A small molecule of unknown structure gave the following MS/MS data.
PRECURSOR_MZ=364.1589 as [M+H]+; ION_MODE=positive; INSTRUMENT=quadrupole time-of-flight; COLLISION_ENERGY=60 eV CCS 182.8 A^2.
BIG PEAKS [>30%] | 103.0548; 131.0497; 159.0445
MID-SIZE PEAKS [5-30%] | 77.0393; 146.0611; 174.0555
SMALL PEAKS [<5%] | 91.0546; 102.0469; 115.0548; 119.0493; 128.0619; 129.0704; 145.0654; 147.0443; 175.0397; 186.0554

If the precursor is [M+H]+, then M = 364.1589 - 1.0073 = 363.1516 Da.
Elemental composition C19H25NO4S (+3.3 ppm, RDBE 8), picked from 71 formulas within 10 ppm.
Peak-by-peak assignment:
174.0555 C10H8NO2+, loss of C9H18O2S
159.0445 C10H7O2+, loss of C9H19NO2S
146.0611 C9H8NO+, loss of C10H18O3S
131.0497 C9H7O+, loss of C10H19NO3S
115.0548 C9H7+, loss of C10H19NO4S
103.0548 C8H7+, loss of C11H19NO4S
91.0546 C7H7+, loss of C12H19NO4S
77.0393 C6H5+, loss of C13H21NO4S; phenyl
Fragment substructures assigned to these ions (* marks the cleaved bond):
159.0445 *Cc1c(C(*)=O)oc2ccccc12
131.0497 *Cc1c(*)oc2ccccc12
The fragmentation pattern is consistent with CC1CCCC(C)N(C(=O)c2oc3ccccc3c2CS(C)(=O)=O)C1, formula C19H25NO4S.
